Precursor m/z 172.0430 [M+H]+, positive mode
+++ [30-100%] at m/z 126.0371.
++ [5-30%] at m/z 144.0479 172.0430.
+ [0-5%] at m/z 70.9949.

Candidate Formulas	C5H3F2N5 (+0.4 ppm), C7H9NO2S (+1.9 ppm), C4H10FNO3S (-4.8 ppm)
Formula	C7H9NO2S
Precursor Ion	C7H10NO2S+
Rdbe	4
Smiles	CCc1nc(CC(=O)O)cs1
Name	2-(2-ethyl-1,3-thiazol-4-yl)acetic acid
Instrument	Orbitrap ID-X
Collision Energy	NCE 20
